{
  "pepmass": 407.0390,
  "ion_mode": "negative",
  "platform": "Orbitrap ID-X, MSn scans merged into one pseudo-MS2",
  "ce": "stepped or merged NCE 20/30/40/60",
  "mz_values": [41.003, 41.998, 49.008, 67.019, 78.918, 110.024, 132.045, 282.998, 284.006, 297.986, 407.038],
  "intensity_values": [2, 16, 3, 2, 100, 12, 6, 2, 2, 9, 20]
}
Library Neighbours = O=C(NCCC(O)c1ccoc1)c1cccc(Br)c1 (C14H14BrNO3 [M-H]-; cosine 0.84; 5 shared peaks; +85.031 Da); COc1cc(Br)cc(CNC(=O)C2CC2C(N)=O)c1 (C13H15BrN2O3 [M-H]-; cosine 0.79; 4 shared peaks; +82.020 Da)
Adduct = [M-H]-
Neutral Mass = 408.0473
Formula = C21H17BrN2O2
Rdbe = 14
Groups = amide, benzene ring, indole, furan, aryl bromide
Smiles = O=C(NCC(c1ccc(Br)cc1)c1c[nH]c2ccccc12)c1ccco1
